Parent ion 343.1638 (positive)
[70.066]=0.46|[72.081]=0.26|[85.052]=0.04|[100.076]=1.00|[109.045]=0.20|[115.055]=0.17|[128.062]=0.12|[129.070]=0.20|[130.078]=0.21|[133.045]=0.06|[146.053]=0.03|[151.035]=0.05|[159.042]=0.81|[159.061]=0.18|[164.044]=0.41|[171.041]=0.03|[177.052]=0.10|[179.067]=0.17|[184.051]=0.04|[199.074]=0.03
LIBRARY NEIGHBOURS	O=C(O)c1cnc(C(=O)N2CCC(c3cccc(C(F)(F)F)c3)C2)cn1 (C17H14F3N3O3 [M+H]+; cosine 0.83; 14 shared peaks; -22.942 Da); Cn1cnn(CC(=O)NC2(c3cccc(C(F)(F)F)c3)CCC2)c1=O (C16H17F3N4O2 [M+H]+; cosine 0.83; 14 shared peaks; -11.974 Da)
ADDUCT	[M+H]+
NEUTRAL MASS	342.1555
CANDIDATE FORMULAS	C12H27N2O7P (+2.7 ppm), C17H21F3N2O2 (+3.0 ppm), C17H27ClN2OS (+9.5 ppm); 54 CHNOPSFCl formulas within 10 ppm
FORMULA	C17H21F3N2O2
FRAGMENTS	164.044 C10H6F2+; 159.042 C8H6F3+; 100.076 C5H10NO+; 72.081 C4H10N+; 70.066 C4H8N+
RDBE	7
SMILES	CN1CCOC(C(=O)NC2CC(c3ccc(C(F)(F)F)cc3)C2)C1
INSTRUMENT	Bruker timsTOF Pro 2
COLLISION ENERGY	60 eV
